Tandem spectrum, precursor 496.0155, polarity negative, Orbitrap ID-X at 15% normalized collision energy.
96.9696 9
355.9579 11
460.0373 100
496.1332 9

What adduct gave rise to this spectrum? [M+Cl]-. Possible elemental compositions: C11H16ClF4N3O10 (+0.1 ppm), C11H25Cl2N3O8S2 (+0.2 ppm), C18H15N5O6S2 (-0.6 ppm), C14H15Cl2FN9O2P (+2.9 ppm); 191 CHNOPSFCl formulas within 5 ppm. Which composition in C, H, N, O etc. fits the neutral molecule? C18H15N5O6S2. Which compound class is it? Benzenoids > Benzene and substituted derivatives > Benzenesulfonamides. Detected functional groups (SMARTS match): amide; methoxy; nitro; sulfonamide; benzene ring; thiophene. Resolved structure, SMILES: COc1nccnc1NS(=O)(=O)c1ccc(NC(=O)C=Cc2ccc([N+](=O)[O-])s2)cc1. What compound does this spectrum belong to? Necrosulfonamide.
